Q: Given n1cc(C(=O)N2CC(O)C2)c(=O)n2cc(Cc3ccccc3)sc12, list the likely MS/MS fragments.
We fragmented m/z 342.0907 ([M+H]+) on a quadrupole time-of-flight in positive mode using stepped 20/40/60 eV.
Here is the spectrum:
Large, over 30%: 147.0269	201.0489	269.0384 [C14H9N2O2S+]
Medium, 5 to 30%: 130.0653	271.0365	342.0910 [C17H16N3O3S+]
Small, up to 5%: 115.0548	149.0232	174.0373	203.0446
CCS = 180.8
